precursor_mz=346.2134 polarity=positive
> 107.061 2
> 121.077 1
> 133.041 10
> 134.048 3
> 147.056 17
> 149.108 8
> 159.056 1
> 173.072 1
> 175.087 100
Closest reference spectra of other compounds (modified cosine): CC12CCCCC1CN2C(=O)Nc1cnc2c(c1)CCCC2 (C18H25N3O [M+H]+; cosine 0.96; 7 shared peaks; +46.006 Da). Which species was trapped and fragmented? [M+H]+. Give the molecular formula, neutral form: C19H27N3O3. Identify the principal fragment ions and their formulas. 175.087 C10H11N2O+, 149.108 C9H13N2+, 147.056 C8H7N2O+, 134.048 C7H6N2O+, 133.041 C7H5N2O+. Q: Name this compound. 3-({1,8-dioxaspiro[4.5]decan-2-yl}methyl)-1-(5,6,7,8-tetrahydroquinolin-3-yl)urea. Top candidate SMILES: n1cc(NC(=O)NCC2CCC3(CCOCC3)O2)cc2c1CCCC2. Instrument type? Bruker timsTOF Pro 2. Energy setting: 60 eV. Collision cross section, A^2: 185.3.
